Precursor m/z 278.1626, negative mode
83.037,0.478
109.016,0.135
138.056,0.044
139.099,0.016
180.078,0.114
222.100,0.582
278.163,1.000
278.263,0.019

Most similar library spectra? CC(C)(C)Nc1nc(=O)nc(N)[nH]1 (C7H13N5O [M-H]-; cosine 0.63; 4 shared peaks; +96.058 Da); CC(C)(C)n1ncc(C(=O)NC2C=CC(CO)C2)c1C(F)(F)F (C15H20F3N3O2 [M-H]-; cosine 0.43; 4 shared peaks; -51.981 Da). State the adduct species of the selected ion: [M-H]-. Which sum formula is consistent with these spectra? C13H21N5O2. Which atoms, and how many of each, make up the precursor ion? C13H20N5O2-. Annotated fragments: 222.100 C9H12N5O2-; 138.056 C7H8NO2-; 109.016 C3HN4O-; 83.037 C2H3N4-. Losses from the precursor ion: C4H8 (butene) to 222.100. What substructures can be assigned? amide; lactam. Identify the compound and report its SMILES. CCN1CC(C(=O)Nc2ncnn2C(C)(C)C)CC1=O. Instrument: Bruker timsTOF Pro 2. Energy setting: stepped 20/40/60 eV. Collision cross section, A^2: 170.6.
